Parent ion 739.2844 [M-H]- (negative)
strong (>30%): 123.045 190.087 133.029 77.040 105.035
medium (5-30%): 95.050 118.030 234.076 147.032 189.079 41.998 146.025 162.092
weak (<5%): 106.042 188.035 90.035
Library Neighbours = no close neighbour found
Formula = C37H48N4O8S2
Fragments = 190.087 C11H12NO2-; 133.029 C8H5O2-; 105.035 C7H5O-; 95.050 C6H7O-; 77.040 C6H5-
Rdbe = 16
Name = Odevixibat
Smiles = CCCCC1(CCCC)CN(c2ccccc2)c2cc(SC)c(OCC(=O)NC(C(=O)NC(CC)C(=O)O)c3ccc(O)cc3)cc2S(=O)(=O)N1
Instrument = Orbitrap ID-X, MSn scans merged into one pseudo-MS2
Collision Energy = NCE 20/30/40/60 merged
